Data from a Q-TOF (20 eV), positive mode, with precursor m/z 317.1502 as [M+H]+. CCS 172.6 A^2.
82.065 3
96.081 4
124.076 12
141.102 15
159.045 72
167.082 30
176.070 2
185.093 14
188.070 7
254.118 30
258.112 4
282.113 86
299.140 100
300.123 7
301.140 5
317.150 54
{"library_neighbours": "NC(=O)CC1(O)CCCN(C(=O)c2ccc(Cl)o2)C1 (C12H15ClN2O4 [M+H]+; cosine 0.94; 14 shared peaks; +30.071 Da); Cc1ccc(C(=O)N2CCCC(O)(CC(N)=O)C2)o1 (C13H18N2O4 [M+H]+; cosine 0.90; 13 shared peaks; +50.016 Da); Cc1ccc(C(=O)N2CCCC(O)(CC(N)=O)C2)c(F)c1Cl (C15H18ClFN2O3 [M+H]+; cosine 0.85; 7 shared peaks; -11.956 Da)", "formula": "C17H20N2O4", "precursor_ion": "C17H21N2O4+", "fragments": "299.140 C17H19N2O3+, 282.113 C17H16NO3+, 254.118 C16H16NO2+, 185.093 C8H13N2O3+, 167.082 C8H11N2O2+, 159.045 C10H7O2+, 141.102 C7H13N2O+, 124.076 C7H10NO+", "name": "2-[3-hydroxy-1-(3-methyl-1-benzofuran-2-carbonyl)piperidin-3-yl]acetamide", "smiles": "Cc1c(C(=O)N2CCCC(O)(CC(N)=O)C2)oc2ccccc12"}
